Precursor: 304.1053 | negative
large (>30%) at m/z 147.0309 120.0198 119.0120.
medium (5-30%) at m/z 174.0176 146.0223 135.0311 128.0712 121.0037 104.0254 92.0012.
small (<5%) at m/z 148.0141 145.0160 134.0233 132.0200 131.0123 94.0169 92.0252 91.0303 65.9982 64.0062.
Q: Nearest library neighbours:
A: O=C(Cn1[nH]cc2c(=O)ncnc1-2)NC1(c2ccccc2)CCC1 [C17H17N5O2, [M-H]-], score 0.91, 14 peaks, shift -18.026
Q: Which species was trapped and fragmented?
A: [M-H]-
Q: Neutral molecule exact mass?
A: 305.1124
Q: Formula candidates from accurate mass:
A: C13H15N5O4 (+0.6 ppm), C13H21ClFN3S (-1.0 ppm), C9H22F2N3O2PS (-4.1 ppm), C10H22ClF2N3OS (-4.7 ppm); 35 CHNOPSFCl formulas within 10 ppm
Q: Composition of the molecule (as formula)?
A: C13H15N5O4
Q: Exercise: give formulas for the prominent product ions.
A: 147.0309 C6H3N4O-; 135.0311 C5H3N4O-; 128.0712 C6H10NO2-; 120.0198 C5H2N3O-; 119.0120 C7H3O2-
Q: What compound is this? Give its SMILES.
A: CC1CCC(C(=O)O)N1C(=O)Cn1[nH]cc2c(=O)ncnc1-2
Q: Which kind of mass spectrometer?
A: Bruker timsTOF Pro 2
Q: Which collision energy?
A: 60 eV
Q: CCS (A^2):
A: 166.2
